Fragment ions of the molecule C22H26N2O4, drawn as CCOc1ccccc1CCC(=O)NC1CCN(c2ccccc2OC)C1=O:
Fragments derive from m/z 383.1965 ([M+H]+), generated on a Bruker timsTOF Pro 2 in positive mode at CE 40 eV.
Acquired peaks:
Weak: 190.0868; 91.0547; 120.0449. Medium: 149.0599; 121.0580; 107.0496; 162.0918; 207.1131; 135.0810. Strong: 136.0762.
CCS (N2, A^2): 190.5
